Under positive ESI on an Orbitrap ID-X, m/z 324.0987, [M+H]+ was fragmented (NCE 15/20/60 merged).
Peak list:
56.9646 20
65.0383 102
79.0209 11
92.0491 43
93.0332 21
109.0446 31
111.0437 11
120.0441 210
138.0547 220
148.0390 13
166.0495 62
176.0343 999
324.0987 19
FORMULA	C17H13N3O4
SMILES	COc1cccc(-c2noc(-c3cccc4c3oc(=O)n4C)n2)c1
